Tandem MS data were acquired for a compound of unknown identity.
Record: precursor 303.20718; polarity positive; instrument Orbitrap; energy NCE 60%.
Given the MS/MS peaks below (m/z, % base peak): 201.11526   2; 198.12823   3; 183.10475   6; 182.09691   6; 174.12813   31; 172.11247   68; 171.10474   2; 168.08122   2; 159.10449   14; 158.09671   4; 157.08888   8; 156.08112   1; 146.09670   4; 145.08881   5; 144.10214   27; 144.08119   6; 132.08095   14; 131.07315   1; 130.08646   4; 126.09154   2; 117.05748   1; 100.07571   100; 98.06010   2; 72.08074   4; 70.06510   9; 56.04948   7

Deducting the [M+H]+ adduct from the precursor gives 303.20718 - 1.0073 = 302.1999 Da.
7 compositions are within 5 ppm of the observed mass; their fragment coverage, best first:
C18H26N2O2 +1.6 ppm, 98%
C15H27FN2O3 -2.2 ppm, 46%
C11H26N8S -0.7 ppm, 6%
C13H27ClN6 +4.4 ppm, 6%
C8H24F2N8O2 +2.9 ppm, 2%
Result: C18H26N2O2 explains the most MS/MS signal at +1.6 ppm, RDBE 7.
Fragment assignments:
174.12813 C12H16N+, loss of C6H11NO2
172.11247 C12H14N+, loss of C6H13NO2
159.10449 C11H13N+, loss of C7H14NO2
157.08888 C11H11N+, loss of C7H16NO2
144.10214 C7H14NO2+, loss of C11H13N
144.08119 C10H10N+, loss of C8H17NO2
100.07571 C5H10NO+, loss of C13H17NO; methylene-morpholinium
70.06510 C4H8N+, loss of C14H19NO2
56.04948 C3H6N+, loss of C15H21NO2
Cleaved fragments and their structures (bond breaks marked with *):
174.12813 *Cn1c(C)c(C)c2cc(C)ccc21
172.11247 *Cn1c(C)c(C)c2cc(C)ccc21
159.10449 *n1c(C)c(C)c2cc(C)ccc21
157.08888 *n1c(C)c(C)c2cc(C)ccc21
These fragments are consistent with 1-(4-morpholinyl)-3-(2,3,5-trimethyl-1H-indol-1-yl)-2-propanol, C18H26N2O2 (Cc1ccc2c(c1)c(C)c(C)n2CC(O)CN1CCOCC1).
